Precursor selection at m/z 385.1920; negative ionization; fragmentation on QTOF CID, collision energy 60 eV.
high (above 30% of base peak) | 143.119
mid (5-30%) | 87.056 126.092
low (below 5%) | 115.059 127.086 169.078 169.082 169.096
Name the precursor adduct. [M+HCOO]-. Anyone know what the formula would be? C16H28N4O2S. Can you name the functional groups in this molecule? amide, urea, thiazole. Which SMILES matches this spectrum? CC(NC(=O)NCc1csc(C(C)(C)C)n1)C(=O)NC(C)(C)C. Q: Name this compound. N-tert-butyl-2-({[(2-tert-butyl-1,3-thiazol-4-yl)methyl]carbamoyl}amino)propanamide.
